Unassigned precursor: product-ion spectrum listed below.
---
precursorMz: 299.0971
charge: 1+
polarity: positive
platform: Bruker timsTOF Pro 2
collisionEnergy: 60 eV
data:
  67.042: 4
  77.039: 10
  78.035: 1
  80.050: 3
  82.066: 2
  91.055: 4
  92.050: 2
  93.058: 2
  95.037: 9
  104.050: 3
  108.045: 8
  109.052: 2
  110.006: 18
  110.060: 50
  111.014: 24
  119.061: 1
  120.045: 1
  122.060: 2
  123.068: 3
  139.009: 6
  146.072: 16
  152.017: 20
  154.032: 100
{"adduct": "[M+H]+", "formula": "C15H14N4OS", "smiles": "COc1ccnc(CSc2nncn2-c2ccccc2)c1"}
